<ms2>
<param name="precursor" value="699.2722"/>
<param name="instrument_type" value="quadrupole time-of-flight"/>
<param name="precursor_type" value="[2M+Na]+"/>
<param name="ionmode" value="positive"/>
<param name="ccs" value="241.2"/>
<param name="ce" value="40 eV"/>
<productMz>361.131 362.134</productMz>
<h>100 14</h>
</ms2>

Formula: C15H22N4O3S
Precursor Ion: C30H44N8NaO6S2+
Fragments: 361.131 C15H22N4NaO3S+
